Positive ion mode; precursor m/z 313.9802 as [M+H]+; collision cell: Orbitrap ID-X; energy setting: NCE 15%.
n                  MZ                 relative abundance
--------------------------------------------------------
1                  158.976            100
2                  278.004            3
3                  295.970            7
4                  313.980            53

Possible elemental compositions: C11H2ClF6NO (0.0 ppm), C13H9Cl2NO2S (-0.6 ppm), C10H2F6NO2P (+0.6 ppm), C11H7NO6S2 (+4.6 ppm); 33 CHNOPSFCl formulas within 5 ppm
Elemental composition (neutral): C13H9Cl2NO2S
Which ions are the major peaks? 295.970 C13H8Cl2NOS+; 278.004 C13H9ClNO2S+; 158.976 C7H5Cl2+
Detected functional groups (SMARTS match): carboxylic acid, thioether, benzene ring, pyridine, aryl chloride
Structure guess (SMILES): O=C(O)c1cccnc1SCc1ccc(Cl)cc1Cl
